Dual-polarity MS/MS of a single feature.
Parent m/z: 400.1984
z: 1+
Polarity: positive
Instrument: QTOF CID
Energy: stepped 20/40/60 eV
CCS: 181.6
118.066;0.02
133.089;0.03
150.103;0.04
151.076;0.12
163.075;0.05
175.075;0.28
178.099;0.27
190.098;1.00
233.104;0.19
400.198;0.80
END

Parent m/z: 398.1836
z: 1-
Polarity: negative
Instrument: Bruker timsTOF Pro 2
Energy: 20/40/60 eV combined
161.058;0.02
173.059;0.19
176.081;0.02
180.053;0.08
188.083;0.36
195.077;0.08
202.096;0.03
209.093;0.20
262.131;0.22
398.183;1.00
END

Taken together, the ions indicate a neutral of 399.1911 from 400.1984 as [M+H]+, 399.1909 from 398.1836 as [M-H]-.
formula: C20H25N5O4
fragments: from the [M-H]- precursor, 262.131 C12H16N5O2-, 209.093 C10H13N2O3-, 195.077 C9H11N2O3-, 188.083 C10H10N3O-
smiles: c1(CNC(=O)NCc2c(C)nc3c(c2C)c(=O)[nH]n3C)ccc(OC)c(OC)c1
